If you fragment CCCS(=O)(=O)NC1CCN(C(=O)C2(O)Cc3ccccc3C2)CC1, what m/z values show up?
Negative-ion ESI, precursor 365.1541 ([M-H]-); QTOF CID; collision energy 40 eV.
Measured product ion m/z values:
63.963 5 "O2S-"; 122.028 14 "C3H8NO2S-"; 131.050 72 "C9H7O-"; 159.045 10 "C10H7O2-"; 162.047 20 "C5H10N2O2S-"; 163.055 52 "C5H11N2O2S-"; 205.101 100 "C8H17N2O2S-"; 233.097 5 "C9H17N2O3S-"
